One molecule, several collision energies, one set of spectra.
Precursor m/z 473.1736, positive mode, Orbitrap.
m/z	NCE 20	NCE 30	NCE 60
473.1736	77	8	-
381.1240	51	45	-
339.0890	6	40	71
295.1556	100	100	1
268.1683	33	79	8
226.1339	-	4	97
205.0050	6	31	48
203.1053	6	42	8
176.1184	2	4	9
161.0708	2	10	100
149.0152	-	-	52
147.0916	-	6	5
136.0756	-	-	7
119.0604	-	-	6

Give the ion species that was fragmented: [M+H]+. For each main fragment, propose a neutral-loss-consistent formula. 381.1240 C21H20ClN3O2+, 339.0890 C19H16ClN2O2+, 295.1556 C17H19N4O+, 226.1339 C14H16N3+, 205.0050 C11H6ClO2+, 149.0152 C9H6Cl+. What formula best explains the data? C27H25ClN4O2. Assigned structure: C1CNCCN1c1ccc(N(Cc2ccccn2)C(=O)c2ccc(-c3ccc(Cl)cc3)o2)cc1. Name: MK2-IN-1.
